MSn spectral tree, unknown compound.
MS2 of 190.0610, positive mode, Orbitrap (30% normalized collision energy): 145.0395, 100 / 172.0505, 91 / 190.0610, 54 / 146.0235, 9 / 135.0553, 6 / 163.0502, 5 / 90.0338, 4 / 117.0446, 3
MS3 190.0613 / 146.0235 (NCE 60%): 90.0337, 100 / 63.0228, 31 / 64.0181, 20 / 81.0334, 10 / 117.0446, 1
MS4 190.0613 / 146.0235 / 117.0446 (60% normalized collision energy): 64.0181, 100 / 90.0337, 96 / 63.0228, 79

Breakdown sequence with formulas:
C9H8N3O2+, minus CH4N2 gives C8H4NO2+
1. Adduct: [M+H]+
2. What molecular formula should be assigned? C9H7N3O2
3. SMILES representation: n1cncn1-c1ccccc1C(=O)O
